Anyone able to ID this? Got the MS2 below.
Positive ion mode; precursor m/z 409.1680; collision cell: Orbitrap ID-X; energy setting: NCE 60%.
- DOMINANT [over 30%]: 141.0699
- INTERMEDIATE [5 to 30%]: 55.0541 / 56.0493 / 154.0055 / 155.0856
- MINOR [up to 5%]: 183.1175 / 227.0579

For [M+H]+ the neutral molecule weighs 409.1680 - 1.0073 = 408.1607.
79 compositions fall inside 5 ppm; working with C24H25ClN2O2 (+0.7 ppm; RDBE 13).
Peak-by-peak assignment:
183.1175 C14H15+, loss of C10H11ClN2O2
154.0055 C7H5ClNO+, loss of C17H21NO
141.0699 C11H9+, loss of C13H17ClN2O2
56.0493 C3H6N+, loss of C21H20ClNO2
55.0541 C4H7+, loss of C20H19ClN2O2
The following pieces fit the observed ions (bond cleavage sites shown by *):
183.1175 *C(C)(C)Cc1ccc2ccccc2c1
154.0055 *Oc1cccc(Cl)c1C#N
141.0699 *Cc1ccc2ccccc2c1
56.0493 *NC(*)(C)C
Chemical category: Benzenoids / Naphthalenes
Spectrum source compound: O(CC(O)CNC(C)(C)Cc1ccc2ccccc2c1)c1cccc(Cl)c1C#N, C24H25ClN2O2.
